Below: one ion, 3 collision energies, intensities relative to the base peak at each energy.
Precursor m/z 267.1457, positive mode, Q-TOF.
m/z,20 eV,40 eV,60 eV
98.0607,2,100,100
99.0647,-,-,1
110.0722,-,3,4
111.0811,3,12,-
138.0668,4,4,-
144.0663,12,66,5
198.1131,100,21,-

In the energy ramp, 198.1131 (C10H16NO3+) starts as the base peak and 98.0607 (C5H8NO+) ends as it.
Q: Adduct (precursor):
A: [M+H]+
Q: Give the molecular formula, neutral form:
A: C12H18N4O3
Q: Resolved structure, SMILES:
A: C1CCC1N(CC(=O)O)C(=O)CCCn1cncn1
